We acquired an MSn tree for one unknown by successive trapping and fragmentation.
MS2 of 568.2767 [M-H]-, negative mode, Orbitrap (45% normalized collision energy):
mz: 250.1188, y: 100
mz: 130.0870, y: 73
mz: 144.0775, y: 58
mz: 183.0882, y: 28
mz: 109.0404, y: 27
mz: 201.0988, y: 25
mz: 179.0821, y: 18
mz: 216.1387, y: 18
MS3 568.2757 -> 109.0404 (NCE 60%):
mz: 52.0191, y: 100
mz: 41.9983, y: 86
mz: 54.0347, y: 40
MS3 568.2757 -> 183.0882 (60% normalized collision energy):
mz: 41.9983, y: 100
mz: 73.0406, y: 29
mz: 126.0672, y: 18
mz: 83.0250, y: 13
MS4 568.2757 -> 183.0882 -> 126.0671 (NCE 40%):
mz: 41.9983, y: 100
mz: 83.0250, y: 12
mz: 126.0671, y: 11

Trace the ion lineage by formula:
C29H38N5O7- -(C24H33N3O6)-> C5H5N2O-
C29H38N5O7- -(C22H27NO5)-> C7H11N4O2- -(C2H3NO)-> C5H8N3O-
Predicted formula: C29H39N5O7. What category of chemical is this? Carboxylic acids and derivatives / Amino acids, peptides, and analogues. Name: DADLE. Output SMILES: CC(C)CC(NC(=O)C(Cc1ccccc1)NC(=O)CNC(=O)C(C)NC(=O)C(N)Cc1ccc(O)cc1)C(=O)O.
